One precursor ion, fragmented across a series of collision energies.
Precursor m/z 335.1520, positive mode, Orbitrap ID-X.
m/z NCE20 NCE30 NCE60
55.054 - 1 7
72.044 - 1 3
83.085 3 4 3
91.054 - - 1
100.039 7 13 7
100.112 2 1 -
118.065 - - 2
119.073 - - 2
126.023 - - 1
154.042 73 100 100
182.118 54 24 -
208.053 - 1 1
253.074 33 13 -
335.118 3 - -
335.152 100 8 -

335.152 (C18H24ClN2O2+) rules the low-energy spectrum, and 154.042 (C8H9ClN+) rules the high-energy one.
So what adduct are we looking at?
[M+H]+
What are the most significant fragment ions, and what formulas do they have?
253.074 C12H14ClN2O2+, 182.118 C10H16NO2+, 154.042 C8H9ClN+, 100.039 C4H6NO2+
MolecularFormula:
C18H23ClN2O2
Substance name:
1-(3-chloro-4-methylphenyl)-N-cyclohexyl-5-oxopyrrolidine-3-carboxamide
Canonical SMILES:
Cc1ccc(N2CC(C(=O)NC3CCCCC3)CC2=O)cc1Cl
